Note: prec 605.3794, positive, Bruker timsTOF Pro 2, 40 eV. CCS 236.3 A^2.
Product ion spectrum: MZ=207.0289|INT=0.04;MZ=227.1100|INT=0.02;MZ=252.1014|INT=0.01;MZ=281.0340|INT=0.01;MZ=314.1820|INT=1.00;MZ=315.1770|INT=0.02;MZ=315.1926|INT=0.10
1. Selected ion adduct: [2M+Na]+
2. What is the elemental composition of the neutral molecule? C16H25N3O2
3. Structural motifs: amide, alcohol, tertiary amine, pyridine, piperidine
4. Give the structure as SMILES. C1(O)(CC(=O)N(C)C)CCCN(Cc2cccnc2C)C1
5. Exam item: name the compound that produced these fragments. 2-{3-hydroxy-1-[(2-methylpyridin-3-yl)methyl]piperidin-3-yl}-N,N-dimethylacetamide
